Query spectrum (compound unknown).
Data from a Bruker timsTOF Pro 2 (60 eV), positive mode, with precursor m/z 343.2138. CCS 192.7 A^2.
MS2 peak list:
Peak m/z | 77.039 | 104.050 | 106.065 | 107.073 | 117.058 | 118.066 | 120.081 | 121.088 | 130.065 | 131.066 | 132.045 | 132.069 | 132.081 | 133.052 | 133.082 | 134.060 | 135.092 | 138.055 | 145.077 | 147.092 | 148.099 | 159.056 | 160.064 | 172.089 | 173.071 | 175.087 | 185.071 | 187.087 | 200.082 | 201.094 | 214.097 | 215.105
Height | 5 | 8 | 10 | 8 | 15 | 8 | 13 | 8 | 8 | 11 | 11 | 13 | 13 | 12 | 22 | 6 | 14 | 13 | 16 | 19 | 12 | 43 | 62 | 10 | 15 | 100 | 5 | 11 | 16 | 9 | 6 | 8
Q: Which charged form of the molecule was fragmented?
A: [M+H]+
Q: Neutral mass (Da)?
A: 342.2056
Q: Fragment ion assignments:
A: 175.087 C10H11N2O+, 160.064 C9H8N2O+, 159.056 C9H7N2O+
Q: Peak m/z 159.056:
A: C9H7N2O+
Q: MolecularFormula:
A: C19H26N4O2
Q: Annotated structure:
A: Cc1cc(NC(=O)c2cc(C(C)C)on2)cc(N2CCN(C)CC2)c1
Q: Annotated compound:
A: N-[3-methyl-5-(4-methylpiperazin-1-yl)phenyl]-5-(propan-2-yl)-1,2-oxazole-3-carboxamide
